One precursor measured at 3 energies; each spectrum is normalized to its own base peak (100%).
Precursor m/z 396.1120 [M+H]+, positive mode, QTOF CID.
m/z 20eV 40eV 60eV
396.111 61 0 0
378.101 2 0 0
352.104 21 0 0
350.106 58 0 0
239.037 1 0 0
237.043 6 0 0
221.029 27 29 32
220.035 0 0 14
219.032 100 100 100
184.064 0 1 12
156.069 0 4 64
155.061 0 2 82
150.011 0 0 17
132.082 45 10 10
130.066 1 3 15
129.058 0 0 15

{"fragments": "350.106 C20H17ClN3O+, 219.032 C11H8ClN2O+, 156.069 C10H8N2+, 132.082 C9H10N+, 130.066 C9H8N+, 129.058 C9H7N+", "formula": "C21H18ClN3O3", "name": "2-[1-(2-chlorophenyl)-5-methyl-1H-pyrazole-3-carbonyl]-1,2,3,4-tetrahydroisoquinoline-3-carboxylic acid", "smiles": "Cc1cc(C(=O)N2Cc3ccccc3CC2C(=O)O)nn1-c1ccccc1Cl"}
